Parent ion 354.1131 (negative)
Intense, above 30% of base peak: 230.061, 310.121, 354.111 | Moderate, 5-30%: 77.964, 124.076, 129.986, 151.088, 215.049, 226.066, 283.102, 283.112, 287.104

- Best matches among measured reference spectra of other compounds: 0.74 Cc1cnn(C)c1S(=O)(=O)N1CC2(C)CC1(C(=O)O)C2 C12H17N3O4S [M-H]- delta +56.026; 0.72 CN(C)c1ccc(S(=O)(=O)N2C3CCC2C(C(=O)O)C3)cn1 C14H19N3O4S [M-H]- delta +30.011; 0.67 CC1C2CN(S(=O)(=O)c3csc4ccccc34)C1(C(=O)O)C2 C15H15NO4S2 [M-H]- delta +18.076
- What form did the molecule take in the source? [M-H]-
- So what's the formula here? C15H21N3O5S
- Which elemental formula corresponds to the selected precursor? C15H20N3O5S-
- What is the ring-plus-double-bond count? 7
- Assigned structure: C1CC(n2cc(S(=O)(=O)N3CC4CC3(C(=O)O)C4C)cn2)CCO1
- Instrument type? Bruker timsTOF Pro 2
- Collision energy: 20/40/60 eV combined
- CCS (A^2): 187.6
